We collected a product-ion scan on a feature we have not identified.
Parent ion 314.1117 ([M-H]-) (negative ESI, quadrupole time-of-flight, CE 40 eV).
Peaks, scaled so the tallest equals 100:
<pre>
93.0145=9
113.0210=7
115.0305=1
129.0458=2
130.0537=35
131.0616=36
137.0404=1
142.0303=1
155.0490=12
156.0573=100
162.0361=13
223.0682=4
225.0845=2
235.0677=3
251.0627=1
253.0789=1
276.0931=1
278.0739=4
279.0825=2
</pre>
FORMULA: C17H15F2N3O
NAME: N-[1-(2,4-difluorophenyl)ethyl]-5-methylimidazo[1,5-a]pyridine-6-carboxamide
SMILES: Cc1c(C(=O)NC(C)c2ccc(F)cc2F)ccc2cncn12
